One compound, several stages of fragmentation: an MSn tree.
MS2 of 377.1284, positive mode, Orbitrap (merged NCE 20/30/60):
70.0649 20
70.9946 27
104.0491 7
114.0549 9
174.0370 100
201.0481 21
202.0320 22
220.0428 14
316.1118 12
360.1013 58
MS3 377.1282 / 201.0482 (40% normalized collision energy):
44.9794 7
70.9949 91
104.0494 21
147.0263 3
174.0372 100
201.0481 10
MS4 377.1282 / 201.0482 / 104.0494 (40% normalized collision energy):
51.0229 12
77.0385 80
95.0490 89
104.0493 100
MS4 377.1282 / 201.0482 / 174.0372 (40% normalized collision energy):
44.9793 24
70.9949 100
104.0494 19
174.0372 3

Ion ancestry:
C17H21N4O4S+, minus C6H12N2O4 gives C11H9N2S+, minus CHN gives C10H8NS+
adduct	[M+H]+
formula	C17H20N4O4S
smiles	C(N)(=O)NCCCC(NC(=O)Cc1csc(-c2ccccc2)n1)C(=O)O
